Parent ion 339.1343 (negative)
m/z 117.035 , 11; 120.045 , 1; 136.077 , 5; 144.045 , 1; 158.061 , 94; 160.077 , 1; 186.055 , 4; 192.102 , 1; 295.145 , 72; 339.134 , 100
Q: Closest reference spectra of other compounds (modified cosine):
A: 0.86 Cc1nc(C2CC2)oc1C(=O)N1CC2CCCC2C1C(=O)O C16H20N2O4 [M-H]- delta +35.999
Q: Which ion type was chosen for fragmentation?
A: [M-H]-
Q: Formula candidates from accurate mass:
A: C15H24F3O3P (+0.2 ppm), C19H20N2O4 (-2.1 ppm), C11H22ClFN6O3 (-3.0 ppm), C9H21ClF4N6O (+4.2 ppm), C13H25ClN2O6 (+4.3 ppm); 62 CHNOPSFCl formulas within 10 ppm
Q: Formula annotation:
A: C19H20N2O4
Q: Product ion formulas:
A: 295.145 C18H19N2O2-, 186.055 C11H8NO2-, 158.061 C10H8NO-, 136.077 C8H10NO-, 117.035 C8H5O-
Q: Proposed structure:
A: Cc1nc(-c2ccccc2)oc1C(=O)N1CC2CCCC2C1C(=O)O
Q: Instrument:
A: Bruker timsTOF Pro 2
Q: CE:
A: 20 eV
Q: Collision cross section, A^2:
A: 185.2
